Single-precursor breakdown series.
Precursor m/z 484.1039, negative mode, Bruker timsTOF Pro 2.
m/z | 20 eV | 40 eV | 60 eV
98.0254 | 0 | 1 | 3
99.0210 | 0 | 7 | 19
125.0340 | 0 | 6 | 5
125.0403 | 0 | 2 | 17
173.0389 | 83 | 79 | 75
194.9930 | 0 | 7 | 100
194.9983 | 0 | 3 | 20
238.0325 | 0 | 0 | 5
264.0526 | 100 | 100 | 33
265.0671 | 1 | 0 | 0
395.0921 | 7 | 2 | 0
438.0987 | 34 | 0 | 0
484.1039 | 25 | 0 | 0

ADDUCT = [M+HCOO]-
FRAGMENTS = 438.0987 C16H20ClF3N5O2S-; 173.0389 C6H9N2O2S-
FORMULA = C16H21ClF3N5O2S
SMILES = CSCCC(NC(N)=O)C(=O)N1CCN(c2ncc(C(F)(F)F)cc2Cl)CC1
